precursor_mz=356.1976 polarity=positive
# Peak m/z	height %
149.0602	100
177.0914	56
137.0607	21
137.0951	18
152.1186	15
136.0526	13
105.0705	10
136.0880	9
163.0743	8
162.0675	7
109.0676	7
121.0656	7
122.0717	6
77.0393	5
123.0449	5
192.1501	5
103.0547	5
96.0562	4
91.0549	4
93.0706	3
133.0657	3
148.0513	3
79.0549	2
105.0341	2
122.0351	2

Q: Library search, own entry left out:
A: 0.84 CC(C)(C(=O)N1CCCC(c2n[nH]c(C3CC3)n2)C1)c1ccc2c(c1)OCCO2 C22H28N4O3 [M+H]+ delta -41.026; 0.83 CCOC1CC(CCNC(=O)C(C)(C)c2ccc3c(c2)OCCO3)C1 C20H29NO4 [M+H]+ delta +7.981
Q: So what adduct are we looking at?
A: [M+H]+
Q: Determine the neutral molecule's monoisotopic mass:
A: 355.1896
Q: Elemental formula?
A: C20H25N3O3
Q: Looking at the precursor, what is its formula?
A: C20H26N3O3+
Q: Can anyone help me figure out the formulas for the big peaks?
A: 177.0914 C11H13O2+, 149.0602 C9H9O2+, 137.0607 C8H9O2+
Q: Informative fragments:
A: 77.0393 = phenyl
Q: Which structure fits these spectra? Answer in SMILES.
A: CC(C)(C)c1ncc(NC(=O)C(C)(C)c2ccc3c(c2)OCCO3)cn1
Q: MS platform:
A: Bruker timsTOF Pro 2
Q: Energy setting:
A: 60 eV
Q: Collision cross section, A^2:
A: 197.3
